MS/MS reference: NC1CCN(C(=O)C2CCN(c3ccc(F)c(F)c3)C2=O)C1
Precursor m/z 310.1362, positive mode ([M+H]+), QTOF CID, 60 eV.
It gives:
70.0658	12	C4H8N+
87.0923	7	C4H11N2+
95.0609	6	C5H7N2+
101.0385	8
113.0210	54	C6H3F2+
115.0361	4	C6H5F2+
121.0449	7	C8H6F+
127.0357	16	C7H5F2+
128.0312	4	C6H4F2N+
140.0313	100	C7H4F2N+
141.0286	23
141.0514	5	C8H7F2+
142.0468	20	C7H6F2N+
148.0570	25
153.0393	39	C8H5F2N+
156.0255	6	C7H4F2NO+
166.0465	5	C9H6F2N+
168.0628	29	C9H8F2N+
196.0573	21	C10H8F2NO+
224.0530	23	C11H8F2NO2+
